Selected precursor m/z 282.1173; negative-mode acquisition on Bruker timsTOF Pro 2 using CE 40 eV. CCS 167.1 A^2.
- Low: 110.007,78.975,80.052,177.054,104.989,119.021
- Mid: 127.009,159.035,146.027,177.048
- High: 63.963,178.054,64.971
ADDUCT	[M-H]-
FORMULA	C14H21NO3S
SMILES	COC1CCC(NS(=O)(=O)Cc2ccccc2C)C1
